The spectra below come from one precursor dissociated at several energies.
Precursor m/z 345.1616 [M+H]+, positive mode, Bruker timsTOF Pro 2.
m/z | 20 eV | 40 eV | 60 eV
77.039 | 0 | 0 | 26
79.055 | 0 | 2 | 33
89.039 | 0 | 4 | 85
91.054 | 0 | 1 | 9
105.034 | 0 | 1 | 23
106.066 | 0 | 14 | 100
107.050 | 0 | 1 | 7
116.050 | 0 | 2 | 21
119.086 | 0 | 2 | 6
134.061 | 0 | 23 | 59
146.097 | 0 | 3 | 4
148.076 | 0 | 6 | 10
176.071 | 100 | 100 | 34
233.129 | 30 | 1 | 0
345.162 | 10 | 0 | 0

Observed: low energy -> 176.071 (C10H10NO2+) base peak; high energy -> 106.066 (C7H8N+) base peak.
FRAGMENTS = 233.129 C13H17N2O2+; 176.071 C10H10NO2+; 148.076 C9H10NO+; 116.050 C8H6N+; 106.066 C7H8N+; 89.039 C7H5+
FORMULA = C19H21FN2O3
SMILES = CC(=O)NCc1ccc(C(=O)NCC(C)Oc2ccccc2F)cc1
